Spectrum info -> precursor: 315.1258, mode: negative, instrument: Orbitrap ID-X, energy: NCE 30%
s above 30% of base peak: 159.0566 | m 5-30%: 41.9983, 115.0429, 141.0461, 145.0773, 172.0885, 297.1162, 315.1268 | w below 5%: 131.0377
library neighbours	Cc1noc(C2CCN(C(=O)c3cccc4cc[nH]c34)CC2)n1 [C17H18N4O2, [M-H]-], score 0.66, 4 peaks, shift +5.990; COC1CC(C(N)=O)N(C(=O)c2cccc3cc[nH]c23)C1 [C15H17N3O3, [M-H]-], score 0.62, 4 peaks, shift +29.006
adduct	[M-H]-
formula	C19H16N4O
fragments	172.0885 C10H10N3-, 159.0566 C9H7N2O-, 145.0773 C9H9N2-, 141.0461 C9H5N2-, 115.0429 C8H5N-
diagnostic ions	41.9983 = cyanate
groups	amide; benzene ring; indole
smiles	c1ccc(C(=O)NN=Cc2cn(C)c3ccccc23)c2[nH]ccc12
